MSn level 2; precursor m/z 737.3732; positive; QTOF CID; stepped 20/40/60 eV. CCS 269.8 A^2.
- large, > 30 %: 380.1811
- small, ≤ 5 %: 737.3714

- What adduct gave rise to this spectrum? [2M+Na]+
- Write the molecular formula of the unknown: C19H26F3NO2
